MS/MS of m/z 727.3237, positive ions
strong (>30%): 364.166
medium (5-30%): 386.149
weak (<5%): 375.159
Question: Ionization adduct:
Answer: [2M+H]+
Question: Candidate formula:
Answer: C21H21N3O3
Question: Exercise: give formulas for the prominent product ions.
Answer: 364.166 C21H22N3O3+
Question: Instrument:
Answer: Bruker timsTOF Pro 2
Question: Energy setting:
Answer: 20 eV
Question: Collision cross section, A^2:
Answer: 265.9
